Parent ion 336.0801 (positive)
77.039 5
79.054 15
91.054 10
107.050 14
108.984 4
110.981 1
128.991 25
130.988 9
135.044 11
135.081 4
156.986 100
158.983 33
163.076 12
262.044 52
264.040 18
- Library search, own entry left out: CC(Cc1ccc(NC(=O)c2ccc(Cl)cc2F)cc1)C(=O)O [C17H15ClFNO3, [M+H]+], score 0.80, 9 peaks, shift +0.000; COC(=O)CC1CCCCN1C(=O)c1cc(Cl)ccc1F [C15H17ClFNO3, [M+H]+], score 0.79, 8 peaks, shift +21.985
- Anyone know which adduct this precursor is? [M+H]+
- Neutral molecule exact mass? 335.0724
- Elemental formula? C17H15ClFNO3
- Which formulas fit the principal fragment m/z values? 262.044 C14H10ClFNO+, 156.986 C7H3ClFO+, 128.991 C6H3ClF+
- What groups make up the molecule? ester; amide; benzene ring; aryl fluoride; aryl chloride
- Any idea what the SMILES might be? CCOC(=O)C(NC(=O)c1cc(Cl)ccc1F)c1ccccc1
- Instrument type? Bruker timsTOF Pro 2
- Collision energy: stepped 20/40/60 eV
- CCS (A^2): 173.3
